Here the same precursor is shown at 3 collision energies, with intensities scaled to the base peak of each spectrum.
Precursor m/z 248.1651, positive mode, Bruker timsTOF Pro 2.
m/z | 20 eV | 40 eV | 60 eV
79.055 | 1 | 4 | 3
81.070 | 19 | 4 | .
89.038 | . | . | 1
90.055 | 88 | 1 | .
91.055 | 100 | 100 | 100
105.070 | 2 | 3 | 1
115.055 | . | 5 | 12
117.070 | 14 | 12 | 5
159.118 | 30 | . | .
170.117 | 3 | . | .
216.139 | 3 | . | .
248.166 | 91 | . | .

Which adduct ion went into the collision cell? [M+H]+
List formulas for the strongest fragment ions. 159.118 C12H15+, 117.070 C9H9+, 115.055 C9H7+, 91.055 C7H7+, 90.055 C3H8NO2+, 81.070 C6H9+
Give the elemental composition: C15H21NO2
Resolved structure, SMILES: COCC(=O)NC1CCC(c2ccccc2)CC1
